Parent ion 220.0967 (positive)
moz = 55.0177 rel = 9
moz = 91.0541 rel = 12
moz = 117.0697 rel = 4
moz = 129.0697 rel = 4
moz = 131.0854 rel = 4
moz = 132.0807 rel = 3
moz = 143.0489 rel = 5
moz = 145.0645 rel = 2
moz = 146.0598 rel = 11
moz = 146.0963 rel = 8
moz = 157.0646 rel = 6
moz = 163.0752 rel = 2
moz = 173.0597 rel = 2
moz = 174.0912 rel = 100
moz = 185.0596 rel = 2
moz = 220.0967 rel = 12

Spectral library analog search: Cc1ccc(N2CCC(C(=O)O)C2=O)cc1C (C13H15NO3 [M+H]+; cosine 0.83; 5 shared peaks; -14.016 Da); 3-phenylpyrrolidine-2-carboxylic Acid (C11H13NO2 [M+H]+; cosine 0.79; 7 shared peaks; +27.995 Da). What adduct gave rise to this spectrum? [M+H]+. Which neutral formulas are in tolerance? C10H15F2NS (+0.4 ppm), C12H13NO3 (-0.5 ppm), C7H14ClN5O (+3.4 ppm), C6H14N5O2P (+4.2 ppm). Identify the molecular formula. C12H13NO3. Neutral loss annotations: CH2O2 (formic acid (or H2O + CO)) to 174.0912. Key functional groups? carboxylic acid, lactam, benzene ring. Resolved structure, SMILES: C1NC(=O)CCC1(C(=O)O)c1ccccc1. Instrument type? Orbitrap ID-X. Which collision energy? 30% (normalized).
